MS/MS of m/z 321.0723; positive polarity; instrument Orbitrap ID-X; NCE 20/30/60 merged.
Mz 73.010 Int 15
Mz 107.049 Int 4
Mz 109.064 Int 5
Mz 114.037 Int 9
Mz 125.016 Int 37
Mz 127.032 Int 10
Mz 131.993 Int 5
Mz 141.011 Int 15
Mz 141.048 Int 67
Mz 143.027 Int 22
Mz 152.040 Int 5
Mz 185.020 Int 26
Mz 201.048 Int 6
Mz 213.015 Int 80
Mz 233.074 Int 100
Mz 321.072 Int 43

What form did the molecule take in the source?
[M+H]+
If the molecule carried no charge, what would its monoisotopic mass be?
320.0653
Formula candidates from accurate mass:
C12H12ClF3N4O (-0.5 ppm), C15H16N2O2S2 (-0.9 ppm), C13H10F2N6S (-1.7 ppm), C7H18ClFN6OS2 (-1.8 ppm), C12H14F2N2O4S (+2.5 ppm); 44 CHNOPSFCl formulas within 5 ppm
Give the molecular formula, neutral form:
C15H16N2O2S2
Interpreted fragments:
233.074 C12H13N2OS+; 213.015 C8H9N2OS2+; 141.048 C6H9N2S+
Identify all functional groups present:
lactam, methoxy, thioether, benzene ring, thiazole
Structure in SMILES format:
COc1ccccc1C1SC(C)C(=O)N1c1ncc(C)s1
